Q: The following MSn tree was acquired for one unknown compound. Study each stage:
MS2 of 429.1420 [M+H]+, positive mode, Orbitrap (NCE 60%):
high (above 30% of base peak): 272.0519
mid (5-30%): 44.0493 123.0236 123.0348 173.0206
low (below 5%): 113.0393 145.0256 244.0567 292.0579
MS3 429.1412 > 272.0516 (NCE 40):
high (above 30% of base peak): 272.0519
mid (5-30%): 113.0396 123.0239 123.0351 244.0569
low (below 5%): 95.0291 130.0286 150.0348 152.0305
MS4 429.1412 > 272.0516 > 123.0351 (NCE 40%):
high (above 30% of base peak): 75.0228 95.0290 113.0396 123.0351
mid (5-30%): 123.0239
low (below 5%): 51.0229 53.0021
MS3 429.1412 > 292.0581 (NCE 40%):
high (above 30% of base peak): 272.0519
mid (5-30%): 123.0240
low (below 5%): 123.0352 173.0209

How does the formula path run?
C23H20F3N2O3+ -(C8H12FNO)-> C15H8F2NO2+
C23H20F3N2O3+ -(C8H11NO)-> C15H9F3NO2+
formula	C23H19F3N2O3
smiles	O=C(NCCOc1ccccc1)c1ccccc1NC(=O)c1ccccc1C(F)(F)F
